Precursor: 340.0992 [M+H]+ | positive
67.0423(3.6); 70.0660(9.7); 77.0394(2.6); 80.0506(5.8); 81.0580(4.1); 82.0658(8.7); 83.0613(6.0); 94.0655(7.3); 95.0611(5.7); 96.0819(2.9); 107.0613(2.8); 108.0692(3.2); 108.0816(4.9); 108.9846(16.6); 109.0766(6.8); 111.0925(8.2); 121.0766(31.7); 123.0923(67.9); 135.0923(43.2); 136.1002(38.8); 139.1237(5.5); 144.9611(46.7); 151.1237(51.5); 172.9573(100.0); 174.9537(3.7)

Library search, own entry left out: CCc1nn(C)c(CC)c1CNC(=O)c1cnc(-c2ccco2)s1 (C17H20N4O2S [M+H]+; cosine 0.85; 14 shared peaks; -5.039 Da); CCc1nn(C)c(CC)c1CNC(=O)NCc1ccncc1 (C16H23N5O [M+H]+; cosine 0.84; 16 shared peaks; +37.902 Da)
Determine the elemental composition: C16H19Cl2N3O
Determine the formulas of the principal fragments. 172.9573 C7H3Cl2O+; 151.1237 C9H15N2+; 144.9611 C6H3Cl2+; 135.0923 C8H11N2+; 123.0923 C7H11N2+
What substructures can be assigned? amide; benzene ring; pyrazole; aryl chloride
Top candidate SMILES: CCc1nn(C)c(CC)c1CNC(=O)c1c(Cl)cccc1Cl
MS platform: Bruker timsTOF Pro 2
Energy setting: 60 eV
Collision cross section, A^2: 178.5
